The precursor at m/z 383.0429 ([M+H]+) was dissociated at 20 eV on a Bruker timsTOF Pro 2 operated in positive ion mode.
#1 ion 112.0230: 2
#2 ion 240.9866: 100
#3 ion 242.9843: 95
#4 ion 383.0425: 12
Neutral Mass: 382.0351
Formula: C16H19BrN2O2S
Precursor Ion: C16H20BrN2O2S+
Fragments: 240.9866 C10H10BrO2+
Rdbe: 8
Groups: tertiary amine, benzene ring, thiazole, aryl bromide
Smiles: Cc1ncsc1CN(C)Cc1cc2c(cc1Br)OCCCO2
